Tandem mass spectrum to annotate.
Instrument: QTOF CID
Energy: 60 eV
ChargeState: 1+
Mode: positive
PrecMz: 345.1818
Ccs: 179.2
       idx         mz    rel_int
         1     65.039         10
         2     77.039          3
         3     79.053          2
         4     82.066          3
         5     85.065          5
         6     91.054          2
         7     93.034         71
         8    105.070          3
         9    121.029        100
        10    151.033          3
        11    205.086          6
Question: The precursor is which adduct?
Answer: [M+H]+
Question: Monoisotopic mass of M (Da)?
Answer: 344.1736
Question: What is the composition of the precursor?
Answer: C19H25N2O4+
Question: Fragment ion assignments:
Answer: 205.086 C12H13O3+, 121.029 C7H5O2+, 93.034 C6H5O+, 85.065 C5H9O+, 82.066 C5H8N+, 77.039 C6H5+, 65.039 C5H5+
Question: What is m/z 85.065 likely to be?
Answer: C5H9O+
Question: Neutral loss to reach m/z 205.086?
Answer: C7H12N2O
Question: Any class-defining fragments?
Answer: 77.039 = phenyl
Question: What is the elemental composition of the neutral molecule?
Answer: C19H24N2O4
Question: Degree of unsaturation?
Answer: 9
Question: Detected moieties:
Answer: amide, lactam, benzene ring, pyrrolidine
Question: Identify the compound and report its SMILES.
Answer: O=C1CC2CCC(CN1)N2C(=O)c1cccc(OCC2CCCO2)c1
